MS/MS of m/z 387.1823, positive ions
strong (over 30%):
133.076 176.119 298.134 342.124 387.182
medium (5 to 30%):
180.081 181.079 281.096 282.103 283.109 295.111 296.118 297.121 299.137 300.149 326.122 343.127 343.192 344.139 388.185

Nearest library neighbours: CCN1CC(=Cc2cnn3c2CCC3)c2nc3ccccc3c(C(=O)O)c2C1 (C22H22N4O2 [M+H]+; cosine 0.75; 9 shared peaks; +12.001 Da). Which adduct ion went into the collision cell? [M+H]+. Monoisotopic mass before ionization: 386.1743. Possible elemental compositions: C14H31ClN4O4S (-1.1 ppm), C23H22N4O2 (+1.9 ppm), C10H27ClN10O2S (+5.8 ppm), C28H22N2 (-8.5 ppm), C17H27FN4O3S (-9.8 ppm); 93 CHNOPSFCl formulas within 10 ppm. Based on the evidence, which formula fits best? C23H22N4O2. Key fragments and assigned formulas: 343.192 C22H23N4+, 342.124 C21H16N3O2+, 298.134 C20H16N3+, 296.118 C20H14N3+, 282.103 C19H12N3+. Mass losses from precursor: CO2 (carbon dioxide) to 343.192; C2H7N (dimethylamine or ethylamine) to 342.124. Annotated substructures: carboxylic acid; tertiary amine; nitrile; benzene ring; pyridine. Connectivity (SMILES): CCN1CC(=Cc2cc(C#N)n(C)c2C)c2nc3ccccc3c(C(=O)O)c2C1. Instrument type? Bruker timsTOF Pro 2. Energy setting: stepped 20/40/60 eV. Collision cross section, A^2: 204.0.
